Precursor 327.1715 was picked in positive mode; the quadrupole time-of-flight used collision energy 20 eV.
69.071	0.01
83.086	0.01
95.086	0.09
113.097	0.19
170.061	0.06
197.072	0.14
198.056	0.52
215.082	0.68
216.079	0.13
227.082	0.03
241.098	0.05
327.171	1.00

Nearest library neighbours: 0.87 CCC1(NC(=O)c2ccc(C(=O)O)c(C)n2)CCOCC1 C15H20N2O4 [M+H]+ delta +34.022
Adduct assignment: [M+H]+
Give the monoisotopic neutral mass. 326.1630
MolecularFormula: C19H22N2O3
Annotated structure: C(C)(NC(=O)c1ccc(Oc2ccccc2)cn1)C1CCOCC1
